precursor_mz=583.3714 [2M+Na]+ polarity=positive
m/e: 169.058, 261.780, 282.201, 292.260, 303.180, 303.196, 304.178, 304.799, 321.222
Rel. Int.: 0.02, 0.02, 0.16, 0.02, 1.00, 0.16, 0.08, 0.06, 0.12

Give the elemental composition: C14H24N4O2. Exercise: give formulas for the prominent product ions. 303.180 C14H24N4NaO2+. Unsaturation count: 5. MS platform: Bruker timsTOF Pro 2. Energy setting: 20 eV. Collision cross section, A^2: 236.9.
